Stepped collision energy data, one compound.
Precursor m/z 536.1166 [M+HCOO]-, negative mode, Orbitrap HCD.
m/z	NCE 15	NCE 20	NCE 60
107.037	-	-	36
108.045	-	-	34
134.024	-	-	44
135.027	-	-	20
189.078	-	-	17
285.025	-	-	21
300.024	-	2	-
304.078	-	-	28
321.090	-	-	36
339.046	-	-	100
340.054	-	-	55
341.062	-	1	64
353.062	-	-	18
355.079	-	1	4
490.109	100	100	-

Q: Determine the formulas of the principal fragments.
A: 490.109 C25H21ClN5O2S-; 108.045 C6H6NO-
Q: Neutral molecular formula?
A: C25H22ClN5O2S
Q: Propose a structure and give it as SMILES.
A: Cc1sc2c(c1C)C(c1ccc(Cl)cc1)=NC(CC(=O)Nc1ccc(O)cc1)c1nnc(C)n1-2
Q: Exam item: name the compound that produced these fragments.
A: birabresib
